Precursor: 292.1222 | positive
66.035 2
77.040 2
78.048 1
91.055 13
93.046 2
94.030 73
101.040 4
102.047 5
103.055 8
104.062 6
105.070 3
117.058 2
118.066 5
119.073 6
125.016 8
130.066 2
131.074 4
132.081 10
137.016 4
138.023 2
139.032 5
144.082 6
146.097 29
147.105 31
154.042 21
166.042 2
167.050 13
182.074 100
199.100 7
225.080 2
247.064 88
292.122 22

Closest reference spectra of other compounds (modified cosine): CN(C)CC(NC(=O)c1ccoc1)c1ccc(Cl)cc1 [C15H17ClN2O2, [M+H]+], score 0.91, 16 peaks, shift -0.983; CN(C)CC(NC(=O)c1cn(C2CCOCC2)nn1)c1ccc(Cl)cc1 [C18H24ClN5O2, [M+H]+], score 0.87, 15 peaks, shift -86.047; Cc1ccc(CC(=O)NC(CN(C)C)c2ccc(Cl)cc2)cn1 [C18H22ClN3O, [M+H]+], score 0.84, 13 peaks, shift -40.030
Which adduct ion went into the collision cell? [M+H]+
Formulas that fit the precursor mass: C11H19FN3O3P (+0.4 ppm), C13H17N5OS (-1.6 ppm), C15H18ClN3O (+3.7 ppm), C8H12F3N9 (-6.4 ppm), C11H22N3O2PS (-7.3 ppm); 26 CHNOPSFCl formulas within 10 ppm
Provide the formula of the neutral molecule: C15H18ClN3O
Exercise: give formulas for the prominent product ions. 247.064 C13H12ClN2O+; 182.074 C10H13ClN+; 147.105 C10H13N+; 146.097 C10H12N+; 94.030 C5H4NO+
Are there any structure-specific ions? 125.016 = chlorobenzyl, 91.055 = benzyl/tropylium
Any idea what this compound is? N-[1-(4-chlorophenyl)-2-(dimethylamino)ethyl]-1H-pyrrole-2-carboxamide
Report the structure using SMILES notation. CN(C)CC(NC(=O)c1ccc[nH]1)c1ccc(Cl)cc1
MS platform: Bruker timsTOF Pro 2
Collision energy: 20/40/60 eV combined
